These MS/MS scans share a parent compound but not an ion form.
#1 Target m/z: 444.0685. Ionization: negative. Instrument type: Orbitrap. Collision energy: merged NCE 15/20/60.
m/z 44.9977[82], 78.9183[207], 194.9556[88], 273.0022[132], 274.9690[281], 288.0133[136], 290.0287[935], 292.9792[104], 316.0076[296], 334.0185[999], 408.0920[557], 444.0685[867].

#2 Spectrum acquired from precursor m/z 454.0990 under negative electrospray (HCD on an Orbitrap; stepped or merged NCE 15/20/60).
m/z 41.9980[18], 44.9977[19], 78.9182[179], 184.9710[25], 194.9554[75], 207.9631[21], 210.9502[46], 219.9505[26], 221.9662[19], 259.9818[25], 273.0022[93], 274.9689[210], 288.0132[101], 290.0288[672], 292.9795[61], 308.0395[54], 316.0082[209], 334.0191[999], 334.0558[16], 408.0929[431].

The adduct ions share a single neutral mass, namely 409.0991 from 444.0685 as [M+Cl]-, 409.1008 from 454.0990 as [M+HCOO]-.
{"formula": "C18H24BrN3O3", "fragments": "from the [M+Cl]- precursor, 408.0920 C18H23BrN3O3-, 334.0185 C14H13BrN3O2-, 288.0133 C13H11BrN3-, 273.0022 C13H10BrN2-, 78.9183 Br-", "smiles": "CC(C)(C)OC(=O)N1C2CCC(C2)C1C(=O)Nc1ccc(Br)cc1N"}
